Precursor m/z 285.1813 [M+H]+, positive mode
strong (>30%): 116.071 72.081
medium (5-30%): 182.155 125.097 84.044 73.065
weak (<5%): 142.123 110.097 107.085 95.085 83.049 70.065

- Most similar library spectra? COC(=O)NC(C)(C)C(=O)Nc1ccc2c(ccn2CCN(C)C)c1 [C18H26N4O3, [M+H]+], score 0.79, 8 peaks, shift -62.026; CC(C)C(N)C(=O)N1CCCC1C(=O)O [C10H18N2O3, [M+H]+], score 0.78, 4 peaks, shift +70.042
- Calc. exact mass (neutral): 284.1736
- Possible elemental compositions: C14H24N2O4 (+1.5 ppm), C9H25ClN6O2 (+4.5 ppm), C15H25FN2S (+6.2 ppm); 13 CHNOPSFCl formulas within 10 ppm
- Which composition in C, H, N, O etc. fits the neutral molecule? C14H24N2O4
- Which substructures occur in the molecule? amide, methoxy, carbamate
- Any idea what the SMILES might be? N(C(=O)C(C)(C)NC(=O)OC)C1C2CCOC2C1(C)C
- Which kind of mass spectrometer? Bruker timsTOF Pro 2
- Energy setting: 40 eV
- Collision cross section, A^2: 163.8
